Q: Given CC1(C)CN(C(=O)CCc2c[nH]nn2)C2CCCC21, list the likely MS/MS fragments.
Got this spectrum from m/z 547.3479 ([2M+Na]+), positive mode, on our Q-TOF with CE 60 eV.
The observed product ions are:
{"Mz": [285.170, 193.008, 85.075, 41.039], "I": [100, 4, 4, 4]}
